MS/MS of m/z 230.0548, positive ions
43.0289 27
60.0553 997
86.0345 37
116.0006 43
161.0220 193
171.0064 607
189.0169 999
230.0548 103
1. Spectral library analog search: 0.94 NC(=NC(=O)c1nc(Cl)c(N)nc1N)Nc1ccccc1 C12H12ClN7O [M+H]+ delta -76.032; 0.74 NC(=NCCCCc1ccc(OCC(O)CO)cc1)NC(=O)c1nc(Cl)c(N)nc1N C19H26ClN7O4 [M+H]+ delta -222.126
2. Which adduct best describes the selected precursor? [M+H]+
3. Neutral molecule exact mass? 229.0479
4. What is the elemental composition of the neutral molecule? C6H8ClN7O
5. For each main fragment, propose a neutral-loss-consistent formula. 171.0064 C5H4ClN4O+; 86.0345 C2H4N3O+; 60.0553 CH6N3+
6. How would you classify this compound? Organoheterocyclic compounds > Diazines > Pyrazines
7. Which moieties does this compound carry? guanidine, aryl chloride
8. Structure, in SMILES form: O=C(N=C(N)N)c1nc(Cl)c(N)nc1N
9. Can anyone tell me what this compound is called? Amiloride
10. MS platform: Orbitrap ID-X
11. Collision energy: 30% (normalized)
